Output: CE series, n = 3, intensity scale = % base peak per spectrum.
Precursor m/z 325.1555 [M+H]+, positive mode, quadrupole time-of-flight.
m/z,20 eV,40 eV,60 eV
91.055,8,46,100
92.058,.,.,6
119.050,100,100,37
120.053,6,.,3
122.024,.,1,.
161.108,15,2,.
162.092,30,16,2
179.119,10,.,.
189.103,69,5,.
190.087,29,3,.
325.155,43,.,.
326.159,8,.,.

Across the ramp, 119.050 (C8H7O+) is the base peak at the low end and 91.055 (C7H7+) at the high end.
FORMULA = C19H20N2O3
SMILES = Cc1cccc(C(=O)NCCNC(=O)C2COc3ccccc32)c1
NAME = N-{2-[(2,3-dihydro-1-benzofuran-3-yl)formamido]ethyl}-3-methylbenzamide
